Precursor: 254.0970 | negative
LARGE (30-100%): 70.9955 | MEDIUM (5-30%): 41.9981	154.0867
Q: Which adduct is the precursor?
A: [M-H]-
Q: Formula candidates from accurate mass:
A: C11H17N3O2S (+0.5 ppm), C19H13N (-2.1 ppm), C10H19ClFNO3 (+2.1 ppm), C6H18ClN7S (+3.9 ppm); 10 CHNOPSFCl formulas within 5 ppm
Q: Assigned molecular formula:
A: C11H17N3O2S
Q: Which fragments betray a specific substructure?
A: 41.9981 = cyanate
Q: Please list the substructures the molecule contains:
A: amide, alcohol
Q: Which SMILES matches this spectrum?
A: Cc1nnsc1C(=O)NCC1(O)CCCCC1
Q: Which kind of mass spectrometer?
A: Orbitrap ID-X
Q: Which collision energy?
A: NCE 30%
